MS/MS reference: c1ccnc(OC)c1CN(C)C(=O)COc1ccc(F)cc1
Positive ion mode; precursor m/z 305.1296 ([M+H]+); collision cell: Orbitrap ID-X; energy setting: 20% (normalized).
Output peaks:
# mass	I
94.065	2
108.044	8
110.059	6
122.059	100
123.067	2
163.086	6
305.130	99
